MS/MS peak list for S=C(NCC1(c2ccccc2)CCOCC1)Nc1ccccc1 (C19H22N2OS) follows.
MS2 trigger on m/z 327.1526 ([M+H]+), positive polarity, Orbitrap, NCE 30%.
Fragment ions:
91.0538|15 "C7H7+"
94.0646|29 "C6H8N+"
115.0538|2 "C9H7+"
129.0694|100 "C10H9+"
131.0850|15 "C10H11+"
136.0210|22 "C7H6NS+"
142.0772|3 "C11H10+"
145.1007|5 "C11H13+"
153.0476|14 "C7H9N2S+"
157.1006|63 "C12H13+"
175.1114|7 "C12H15O+"
192.1378|9 "C12H18NO+"
327.1524|28 "C19H23N2OS+"
